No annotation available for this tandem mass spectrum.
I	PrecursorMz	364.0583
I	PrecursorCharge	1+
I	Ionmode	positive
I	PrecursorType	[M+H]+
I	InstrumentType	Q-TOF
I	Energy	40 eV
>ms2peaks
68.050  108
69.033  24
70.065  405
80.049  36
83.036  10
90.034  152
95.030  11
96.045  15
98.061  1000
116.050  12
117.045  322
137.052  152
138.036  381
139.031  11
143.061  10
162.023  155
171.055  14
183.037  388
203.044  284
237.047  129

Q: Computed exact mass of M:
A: 363.0501
Q: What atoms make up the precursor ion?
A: C13H13F3N3O4S+
Q: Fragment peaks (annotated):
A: 203.044 C8H6F3N2O+, 183.037 C8H5F2N2O+, 70.065 C4H8N+
Q: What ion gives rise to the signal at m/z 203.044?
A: C8H6F3N2O+
Q: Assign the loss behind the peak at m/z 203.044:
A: C5H7NO3S
Q: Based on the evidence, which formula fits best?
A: C13H12F3N3O4S
Q: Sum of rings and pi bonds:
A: 8
Q: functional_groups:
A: sulfonamide, benzene ring, trifluoromethyl
Q: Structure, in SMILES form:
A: CN1CCC(c2nc(-c3ccccc3OC(F)(F)F)no2)S1(=O)=O
